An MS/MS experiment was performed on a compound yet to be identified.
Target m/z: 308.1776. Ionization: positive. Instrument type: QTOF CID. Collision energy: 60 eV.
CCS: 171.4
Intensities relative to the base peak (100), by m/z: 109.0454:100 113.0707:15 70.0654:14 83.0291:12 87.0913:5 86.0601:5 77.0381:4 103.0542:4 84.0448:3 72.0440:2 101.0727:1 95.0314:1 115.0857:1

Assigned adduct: [M+H]+. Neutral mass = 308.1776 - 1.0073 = 307.1703 Da.
Formula: C16H22FN3O2, +2.3 ppm, RDBE 7 (one of 15 candidates at 10 ppm).
Main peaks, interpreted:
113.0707 C5H9N2O+, loss of C11H14FNO
109.0454 C7H6F+, loss of C9H17N3O2; fluorobenzyl
103.0542 C8H7+, loss of C8H16FN3O2
87.0913 C4H11N2+, loss of C12H12FNO2
86.0601 C4H8NO+, loss of C12H15FN2O
77.0381 C6H5+, loss of C10H18FN3O2; phenyl
70.0654 C4H8N+, loss of C12H15FN2O2
Conclusion: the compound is CC1CN(C(=O)NCC(C)(C)c2cccc(F)c2)CC(=O)N1, formula C16H22FN3O2.
